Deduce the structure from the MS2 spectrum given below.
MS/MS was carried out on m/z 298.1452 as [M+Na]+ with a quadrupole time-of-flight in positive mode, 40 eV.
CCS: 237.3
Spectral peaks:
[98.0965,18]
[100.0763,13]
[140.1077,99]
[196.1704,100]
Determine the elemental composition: C13H25NO3S. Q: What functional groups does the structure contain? amide. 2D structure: C(C(=O)N(C(C)CS(C)(=O)=O)C1CC1)C(C)(C)C.
